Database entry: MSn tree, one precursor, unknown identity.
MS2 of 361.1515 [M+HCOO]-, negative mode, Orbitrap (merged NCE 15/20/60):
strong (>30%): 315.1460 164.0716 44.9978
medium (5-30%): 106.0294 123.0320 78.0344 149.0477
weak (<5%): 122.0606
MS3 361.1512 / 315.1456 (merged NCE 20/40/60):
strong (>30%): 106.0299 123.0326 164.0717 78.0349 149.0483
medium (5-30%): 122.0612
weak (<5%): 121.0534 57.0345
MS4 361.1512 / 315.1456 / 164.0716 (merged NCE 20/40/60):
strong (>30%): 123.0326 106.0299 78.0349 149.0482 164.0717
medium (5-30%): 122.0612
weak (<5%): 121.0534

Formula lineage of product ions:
C17H21N4O5-, minus CH2O2 gives C16H19N4O3-, minus C7H9N3O gives C9H10NO2-
1. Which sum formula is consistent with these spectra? C16H20N4O3
2. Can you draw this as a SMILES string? CCc1nn(C)cc1NC(=O)Nc1ccc2c(c1)OC(C)(C)O2
